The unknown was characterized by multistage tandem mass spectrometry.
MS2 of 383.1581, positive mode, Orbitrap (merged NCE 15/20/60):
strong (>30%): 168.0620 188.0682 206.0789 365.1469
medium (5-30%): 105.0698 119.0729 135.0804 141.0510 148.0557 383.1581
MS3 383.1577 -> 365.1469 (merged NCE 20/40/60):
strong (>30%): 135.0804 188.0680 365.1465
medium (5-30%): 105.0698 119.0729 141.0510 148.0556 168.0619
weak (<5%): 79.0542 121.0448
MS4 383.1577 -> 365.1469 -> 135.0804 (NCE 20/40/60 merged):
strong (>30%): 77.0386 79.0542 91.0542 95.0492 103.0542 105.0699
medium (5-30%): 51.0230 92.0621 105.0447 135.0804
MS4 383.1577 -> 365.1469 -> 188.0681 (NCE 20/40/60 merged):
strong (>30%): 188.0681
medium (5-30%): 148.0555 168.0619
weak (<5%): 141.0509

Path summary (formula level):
C19H22F3N2O3+ -(H2O)-> C19H20F3N2O2+ -(C10H9F3N2O)-> C9H11O+
C19H22F3N2O3+ -(H2O)-> C19H20F3N2O2+ -(C10H11NO2)-> C9H9F3N+
Adduct: [M+H]+
Formula: C19H21F3N2O3
Smiles: COc1ccc(CCNC(=O)NCC(O)c2ccc(C(F)(F)F)cc2)cc1
